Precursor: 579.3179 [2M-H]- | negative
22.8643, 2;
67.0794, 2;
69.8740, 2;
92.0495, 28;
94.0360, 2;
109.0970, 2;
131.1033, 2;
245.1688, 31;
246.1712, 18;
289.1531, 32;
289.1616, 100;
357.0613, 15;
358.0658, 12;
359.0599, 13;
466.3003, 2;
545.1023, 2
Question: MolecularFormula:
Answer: C16H22N2O3
Question: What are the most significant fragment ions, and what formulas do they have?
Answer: 92.0495 C6H6N-
Question: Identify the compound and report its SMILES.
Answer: Cc1cc(C(=O)NC(CC2CCCCC2)C(=O)O)ccn1
Question: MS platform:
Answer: Bruker timsTOF Pro 2
Question: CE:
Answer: stepped 20/40/60 eV
Question: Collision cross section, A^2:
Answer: 240.5
